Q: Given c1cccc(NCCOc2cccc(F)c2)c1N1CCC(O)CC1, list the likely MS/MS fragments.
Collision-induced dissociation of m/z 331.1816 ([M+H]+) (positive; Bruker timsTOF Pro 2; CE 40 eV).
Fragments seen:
intense (>30%): [119.061 [C7H7N2+] 132.069 [C8H8N2+] 133.077 [C8H9N2+] 147.092 [C9H11N2+] 161.108 [C10H13N2+] 173.108 192.126 [C11H16N2O+]]
moderate (5-30%): [146.084 [C9H10N2+]]
CCS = 173.5
